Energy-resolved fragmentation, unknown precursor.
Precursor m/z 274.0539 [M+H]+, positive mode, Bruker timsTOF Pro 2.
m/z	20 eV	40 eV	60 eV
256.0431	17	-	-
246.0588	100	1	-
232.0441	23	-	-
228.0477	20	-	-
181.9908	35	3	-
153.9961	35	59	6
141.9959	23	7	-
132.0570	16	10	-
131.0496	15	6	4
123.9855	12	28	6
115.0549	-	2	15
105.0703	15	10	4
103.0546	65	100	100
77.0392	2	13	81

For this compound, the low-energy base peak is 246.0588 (C13H12NO2S+) and the high-energy base peak is 103.0546 (C8H7+).
Question: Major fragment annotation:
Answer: 256.0431 C14H10NO2S+, 246.0588 C13H12NO2S+, 232.0441 C12H10NO2S+, 228.0477 C13H10NOS+, 181.9908 C7H4NO3S+, 153.9961 C6H4NO2S+, 141.9959 C5H4NO2S+, 132.0570 C9H8O+
Question: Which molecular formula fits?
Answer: C14H11NO3S
Question: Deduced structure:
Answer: O=C(O)c1csc(NC(=O)C2Cc3ccccc32)c1
